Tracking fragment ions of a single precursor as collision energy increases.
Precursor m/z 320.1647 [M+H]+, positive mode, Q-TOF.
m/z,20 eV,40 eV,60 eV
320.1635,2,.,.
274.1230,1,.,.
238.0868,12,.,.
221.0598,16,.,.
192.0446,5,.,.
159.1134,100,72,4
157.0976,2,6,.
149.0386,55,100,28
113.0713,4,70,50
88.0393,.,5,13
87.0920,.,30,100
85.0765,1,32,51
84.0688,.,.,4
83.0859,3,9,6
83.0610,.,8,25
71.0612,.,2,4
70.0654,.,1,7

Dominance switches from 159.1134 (C7H15N2O2+) to 87.0920 (C4H11N2+) across the collision energy range.
Question: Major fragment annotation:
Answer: 238.0868 C7H16N3O4S+; 221.0598 C7H13N2O4S+; 159.1134 C7H15N2O2+; 113.0713 C5H9N2O+; 88.0393 C3H6NO2+; 87.0920 C4H11N2+; 85.0765 C4H9N2+; 83.0610 C4H7N2+
Question: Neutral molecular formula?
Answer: C13H25N3O4S
Question: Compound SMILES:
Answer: CCOC(=O)N1CCN(S(=O)(=O)NC2CCCCC2)CC1
